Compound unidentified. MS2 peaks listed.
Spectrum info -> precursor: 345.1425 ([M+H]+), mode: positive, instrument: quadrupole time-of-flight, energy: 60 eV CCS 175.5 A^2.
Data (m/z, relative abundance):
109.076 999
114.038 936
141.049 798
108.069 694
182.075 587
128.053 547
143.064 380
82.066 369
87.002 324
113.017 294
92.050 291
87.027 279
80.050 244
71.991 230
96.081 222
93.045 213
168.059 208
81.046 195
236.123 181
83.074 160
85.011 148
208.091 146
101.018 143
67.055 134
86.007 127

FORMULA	C14H24N4O2S2
SMILES	CN(C)S(=O)(=O)C1CCCN(c2nc(C3CCCC3)ns2)C1
